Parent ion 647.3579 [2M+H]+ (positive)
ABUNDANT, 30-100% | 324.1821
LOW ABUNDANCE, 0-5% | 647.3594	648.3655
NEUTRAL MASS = 323.1746
FORMULA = C18H21N5O
INSTRUMENT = Bruker timsTOF Pro 2
COLLISION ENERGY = 20 eV
CCS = 236.8
